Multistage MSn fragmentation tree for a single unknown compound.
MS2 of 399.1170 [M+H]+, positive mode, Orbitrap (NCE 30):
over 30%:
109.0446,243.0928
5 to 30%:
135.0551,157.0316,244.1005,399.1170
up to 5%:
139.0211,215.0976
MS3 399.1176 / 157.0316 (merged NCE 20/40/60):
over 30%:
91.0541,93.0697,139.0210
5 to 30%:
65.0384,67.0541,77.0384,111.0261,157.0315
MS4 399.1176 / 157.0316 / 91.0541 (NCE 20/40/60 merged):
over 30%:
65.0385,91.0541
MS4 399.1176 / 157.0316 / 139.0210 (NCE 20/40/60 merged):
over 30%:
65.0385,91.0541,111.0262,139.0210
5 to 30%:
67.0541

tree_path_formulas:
C21H20FN2O3S+, minus C14H11FN2O gives C7H9O2S+, minus H2O2S gives C7H7+
C21H20FN2O3S+, minus C14H11FN2O gives C7H9O2S+, minus H2O gives C7H7OS+
Question: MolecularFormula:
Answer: C21H19FN2O3S
Question: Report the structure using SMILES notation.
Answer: Cc1ccc(S(=O)(=O)NN=Cc2ccc(OCc3ccccc3F)cc2)cc1
